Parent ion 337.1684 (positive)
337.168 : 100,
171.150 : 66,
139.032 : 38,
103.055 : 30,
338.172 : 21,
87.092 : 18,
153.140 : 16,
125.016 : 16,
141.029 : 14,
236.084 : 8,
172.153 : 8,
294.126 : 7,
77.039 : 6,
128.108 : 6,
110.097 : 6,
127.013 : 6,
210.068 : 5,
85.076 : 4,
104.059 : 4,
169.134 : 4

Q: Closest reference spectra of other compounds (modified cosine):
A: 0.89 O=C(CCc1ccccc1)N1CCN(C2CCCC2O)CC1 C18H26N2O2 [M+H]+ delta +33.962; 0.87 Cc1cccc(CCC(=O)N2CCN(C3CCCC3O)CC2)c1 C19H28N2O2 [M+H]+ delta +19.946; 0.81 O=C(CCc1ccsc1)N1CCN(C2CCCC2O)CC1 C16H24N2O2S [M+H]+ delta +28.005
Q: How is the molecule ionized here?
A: [M+H]+
Q: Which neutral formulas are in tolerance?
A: C11H25ClN8S (-0.1 ppm), C14H26FN2O4P (-0.9 ppm), C18H25ClN2O2 (+2.0 ppm), C17H25N2O3P (+2.5 ppm); 44 CHNOPSFCl formulas within 10 ppm
Q: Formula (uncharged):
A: C18H25ClN2O2
Q: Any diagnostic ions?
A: 125.016 = chlorobenzyl; 77.039 = phenyl
Q: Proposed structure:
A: O=C(CCc1ccccc1Cl)N1CCN(C2CCCC2O)CC1
Q: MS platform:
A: Bruker timsTOF Pro 2
Q: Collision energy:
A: 20/40/60 eV combined
Q: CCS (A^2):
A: 175.9
